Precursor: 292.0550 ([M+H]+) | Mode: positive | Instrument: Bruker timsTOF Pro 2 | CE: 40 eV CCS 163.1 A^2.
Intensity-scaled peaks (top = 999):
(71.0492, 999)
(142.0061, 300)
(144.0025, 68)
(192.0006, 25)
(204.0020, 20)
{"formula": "C12H12ClF2NO3", "smiles": "O=C(Nc1ccc(OC(F)F)c(Cl)c1)C1CCCO1"}
